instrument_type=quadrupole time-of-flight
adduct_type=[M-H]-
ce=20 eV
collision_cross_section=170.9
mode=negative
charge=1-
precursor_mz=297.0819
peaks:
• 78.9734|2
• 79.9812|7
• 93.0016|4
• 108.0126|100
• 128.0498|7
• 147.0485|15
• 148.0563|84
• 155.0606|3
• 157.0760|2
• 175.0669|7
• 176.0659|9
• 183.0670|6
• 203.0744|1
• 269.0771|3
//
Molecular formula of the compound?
C12H15FN4O2S
Enter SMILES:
CCS(=O)(=O)NCc1cn(-c2c(C)cccc2F)nn1
